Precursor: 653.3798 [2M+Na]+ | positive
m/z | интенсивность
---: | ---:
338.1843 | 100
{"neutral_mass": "315.1947", "formula": "C18H25N3O2", "fragments": "338.1843 C18H25N3NaO2+", "smiles": "CC1CCc2ccccc2N1CCC(=O)NC1CCN(C)C1=O", "name": "3-(2-methyl-1,2,3,4-tetrahydroquinolin-1-yl)-N-(1-methyl-2-oxopyrrolidin-3-yl)propanamide", "instrument": "Bruker timsTOF Pro 2", "collision_energy": "20/40/60 eV combined", "ccs": "256.6"}
